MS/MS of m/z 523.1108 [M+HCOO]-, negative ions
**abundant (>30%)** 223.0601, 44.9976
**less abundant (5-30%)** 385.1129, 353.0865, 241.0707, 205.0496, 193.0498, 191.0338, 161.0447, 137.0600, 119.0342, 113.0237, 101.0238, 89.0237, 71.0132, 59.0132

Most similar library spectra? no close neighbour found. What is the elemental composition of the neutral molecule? C19H26O12S. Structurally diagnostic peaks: 113.0237 = hexuronic-acid or hexose ring fragment; 59.0132 = acetate or sugar cross-ring ion. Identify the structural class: Lipids and lipid-like molecules / Prenol lipids. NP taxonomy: Terpenoids / Monoterpenoids. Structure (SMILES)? C1(O)C(CO)OC(OC2OC=C(C(=O)OC)C3C(O)C=C(COC(=O)SC)C23)C(O)C1O. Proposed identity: Paederosidic acid methyl ester. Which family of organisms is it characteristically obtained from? Rubiaceae. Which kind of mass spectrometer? Orbitrap ID-X. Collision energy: NCE 30%.
